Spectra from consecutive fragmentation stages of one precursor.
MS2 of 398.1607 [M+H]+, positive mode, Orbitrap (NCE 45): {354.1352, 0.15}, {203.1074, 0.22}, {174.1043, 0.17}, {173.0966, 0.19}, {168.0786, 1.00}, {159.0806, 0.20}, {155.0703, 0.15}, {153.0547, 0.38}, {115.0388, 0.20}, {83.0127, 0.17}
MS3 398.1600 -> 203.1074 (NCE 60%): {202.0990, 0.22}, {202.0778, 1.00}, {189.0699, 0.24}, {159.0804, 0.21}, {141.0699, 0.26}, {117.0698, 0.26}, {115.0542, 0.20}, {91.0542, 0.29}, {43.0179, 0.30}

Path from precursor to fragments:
C22H24NO6+ -(C9H9NO4)-> C13H15O2+
formula	C22H23NO6
np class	Polyketides > Cyclic polyketides > 4-pyrone derivatives
smiles	Cc1c(C2CC(=CC(C)=Cc3ccc([N+](=O)[O-])cc3)CO2)oc(OC)c(C)c1=O
name	Aureothin
